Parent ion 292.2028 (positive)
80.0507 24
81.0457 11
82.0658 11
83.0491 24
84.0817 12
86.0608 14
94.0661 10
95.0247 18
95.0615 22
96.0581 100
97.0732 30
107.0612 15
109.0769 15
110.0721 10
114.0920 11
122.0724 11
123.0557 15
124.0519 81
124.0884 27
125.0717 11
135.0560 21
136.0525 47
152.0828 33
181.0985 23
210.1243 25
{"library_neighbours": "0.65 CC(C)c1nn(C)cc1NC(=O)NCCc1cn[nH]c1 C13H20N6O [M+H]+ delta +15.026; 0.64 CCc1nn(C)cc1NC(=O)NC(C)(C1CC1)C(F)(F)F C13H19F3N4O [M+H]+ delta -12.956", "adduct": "[M+H]+", "formula": "C16H25N3O2", "fragments": "152.0828 C7H10N3O+, 136.0525 C6H6N3O+, 124.0884 C6H10N3+, 124.0519 C5H6N3O+, 96.0581 C4H6N3+", "smiles": "CC1CN(c2cncc(OCC3CCCC3)n2)CCCO1", "instrument": "Bruker timsTOF Pro 2", "collision_energy": "60 eV", "ccs": "176.2"}
